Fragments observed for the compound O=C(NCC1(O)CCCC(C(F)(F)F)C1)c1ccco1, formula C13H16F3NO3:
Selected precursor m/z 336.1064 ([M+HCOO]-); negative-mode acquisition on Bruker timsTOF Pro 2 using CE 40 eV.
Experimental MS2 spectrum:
110.0256 0.171 | 145.0480 0.157 | 156.0642 0.531 "C5H9F3NO-" | 162.0570 0.062 | 182.0654 0.084 | 184.0557 0.226 | 185.0772 0.065 | 202.0717 0.070 | 204.0637 0.100 "C9H9F3NO-" | 230.0821 0.059 "C13H12NO3-" | 232.0783 0.130 "C13H11FNO2-" | 250.0858 0.058 | 250.0907 0.068 | 252.0846 1.000 "C13H12F2NO2-" | 270.0952 0.453 "C13H14F2NO3-" | 290.1040 0.071
CCS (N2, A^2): 169.9
